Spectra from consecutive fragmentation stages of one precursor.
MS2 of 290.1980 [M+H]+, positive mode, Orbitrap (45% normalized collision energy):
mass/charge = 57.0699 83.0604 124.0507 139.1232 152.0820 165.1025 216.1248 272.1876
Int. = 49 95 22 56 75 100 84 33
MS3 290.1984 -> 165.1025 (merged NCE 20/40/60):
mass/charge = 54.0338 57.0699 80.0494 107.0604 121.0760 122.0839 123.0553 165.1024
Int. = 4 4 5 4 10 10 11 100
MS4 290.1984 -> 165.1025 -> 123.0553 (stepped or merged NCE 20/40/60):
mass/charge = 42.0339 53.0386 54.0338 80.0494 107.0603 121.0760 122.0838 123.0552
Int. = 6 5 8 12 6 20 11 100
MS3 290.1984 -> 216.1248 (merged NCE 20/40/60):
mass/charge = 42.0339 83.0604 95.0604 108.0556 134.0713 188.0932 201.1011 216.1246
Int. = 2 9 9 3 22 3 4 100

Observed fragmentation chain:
C15H24N5O+ -(C6H11N3)-> C9H13N2O+ -(C3H6)-> C6H7N2O+
C15H24N5O+ -(C4H10O)-> C11H14N5+
- What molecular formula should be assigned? C15H23N5O
- SMILES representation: c1(C)c(NC(=O)c2cc(C(C)(C)C)nn2C)n[nH]c1CC
